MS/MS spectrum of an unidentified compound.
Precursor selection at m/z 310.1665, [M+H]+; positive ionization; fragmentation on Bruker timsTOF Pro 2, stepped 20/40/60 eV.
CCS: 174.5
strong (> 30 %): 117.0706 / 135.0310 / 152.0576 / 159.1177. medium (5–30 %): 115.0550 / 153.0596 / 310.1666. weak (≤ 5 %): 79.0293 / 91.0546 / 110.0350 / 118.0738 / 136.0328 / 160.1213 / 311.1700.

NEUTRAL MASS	309.1590
PRECURSOR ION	C17H20N5O+
FRAGMENTS	159.1177 C12H15+; 152.0576 C5H6N5O+; 135.0310 C5H3N4O+; 117.0706 C9H9+; 115.0550 C9H7+
DIAGNOSTIC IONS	91.0546 = benzyl/tropylium
FORMULA	C17H19N5O
RDBE	11
GROUPS	aniline nitrogen; benzene ring; pyrazole; pyrimidine
SMILES	CC(C)c1ccc2c(c1)C(Nc1nc(=O)c3cn[nH]c3[nH]1)CC2
NAME	6-{[6-(propan-2-yl)-2,3-dihydro-1H-inden-1-yl]amino}-1H,4H,7H-pyrazolo[3,4-d]pyrimidin-4-one
